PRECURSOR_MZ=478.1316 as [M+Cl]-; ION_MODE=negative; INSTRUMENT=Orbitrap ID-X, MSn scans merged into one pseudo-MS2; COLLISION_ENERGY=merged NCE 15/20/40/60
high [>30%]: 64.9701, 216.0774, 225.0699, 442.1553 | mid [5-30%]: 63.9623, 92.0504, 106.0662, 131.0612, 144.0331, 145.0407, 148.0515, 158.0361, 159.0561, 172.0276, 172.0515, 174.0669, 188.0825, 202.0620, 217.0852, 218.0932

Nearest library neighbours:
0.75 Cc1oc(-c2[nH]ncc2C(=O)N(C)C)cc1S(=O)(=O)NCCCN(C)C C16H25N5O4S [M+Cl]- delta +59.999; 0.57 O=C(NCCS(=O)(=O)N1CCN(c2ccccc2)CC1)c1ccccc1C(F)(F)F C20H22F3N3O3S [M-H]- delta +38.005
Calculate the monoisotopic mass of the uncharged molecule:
443.1627
Which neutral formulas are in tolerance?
C19H27F2N5OS2 (-0.7 ppm), C21H25N5O4S (-1.2 ppm), C22H26FN5S2 (+1.9 ppm); 101 CHNOPSFCl formulas within 5 ppm
Provide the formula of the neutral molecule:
C21H25N5O4S
Top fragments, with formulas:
442.1553 C21H24N5O4S-; 225.0699 C10H13N2O2S-; 218.0932 C11H12N3O2-; 202.0620 C10H8N3O2-; 145.0407 C8H5N2O-; 131.0612 C8H7N2-; 64.9701 HO2S-; 63.9623 O2S-
Compound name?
N,N-DIMETHYL-5-{5-METHYL-4-[(4-PHENYLPIPERAZIN-1-YL)SULFONYL]FURAN-2-YL}-1H-PYRAZOLE-4-CARBOXAMIDE
Inferred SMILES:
Cc1oc(-c2[nH]ncc2C(=O)N(C)C)cc1S(=O)(=O)N1CCN(c2ccccc2)CC1
